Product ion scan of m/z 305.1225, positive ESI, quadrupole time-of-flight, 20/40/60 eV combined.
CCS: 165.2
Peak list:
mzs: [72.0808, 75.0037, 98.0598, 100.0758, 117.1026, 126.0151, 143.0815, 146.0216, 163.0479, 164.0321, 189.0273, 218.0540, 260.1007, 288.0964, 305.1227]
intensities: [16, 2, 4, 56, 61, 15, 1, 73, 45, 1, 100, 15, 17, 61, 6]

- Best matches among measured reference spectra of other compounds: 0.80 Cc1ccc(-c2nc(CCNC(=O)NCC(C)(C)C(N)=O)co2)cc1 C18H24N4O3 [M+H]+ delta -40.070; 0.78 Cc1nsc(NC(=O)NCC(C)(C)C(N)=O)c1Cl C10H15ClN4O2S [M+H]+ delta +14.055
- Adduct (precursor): [M+H]+
- Formulas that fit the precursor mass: C12H15F3N4O2 (+1.7 ppm), C7H22ClN6O3P (-9.0 ppm), C18H13FN4 (+9.2 ppm); 42 CHNOPSFCl formulas within 10 ppm
- Give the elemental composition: C12H15F3N4O2
- Anyone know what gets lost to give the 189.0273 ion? C5H12N2O
- Which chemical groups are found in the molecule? amide; urea; pyridine; trifluoromethyl
- Output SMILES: N(CC(C)(C)C(N)=O)C(=O)Nc1cc(C(F)(F)F)ccn1
